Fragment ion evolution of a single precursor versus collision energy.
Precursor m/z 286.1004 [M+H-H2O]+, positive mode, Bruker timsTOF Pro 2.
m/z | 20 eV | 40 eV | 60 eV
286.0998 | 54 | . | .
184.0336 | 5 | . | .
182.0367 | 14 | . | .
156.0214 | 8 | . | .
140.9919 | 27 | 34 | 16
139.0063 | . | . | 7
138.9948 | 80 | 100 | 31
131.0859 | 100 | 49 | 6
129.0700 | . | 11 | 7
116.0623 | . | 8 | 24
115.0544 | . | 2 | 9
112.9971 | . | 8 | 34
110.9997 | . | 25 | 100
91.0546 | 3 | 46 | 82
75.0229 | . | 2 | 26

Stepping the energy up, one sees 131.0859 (C10H11+) lose its lead to 110.9997 (C6H4Cl+).
Fragments	182.0367 C9H9ClNO+, 138.9948 C7H4ClO+, 131.0859 C10H11+, 129.0700 C10H9+, 116.0623 C9H8+, 110.9997 C6H4Cl+, 91.0546 C7H7+, 75.0229 C6H3+
Formula	C17H18ClNO2
Smiles	CC(NC(=O)c1ccccc1Cl)C(O)Cc1ccccc1
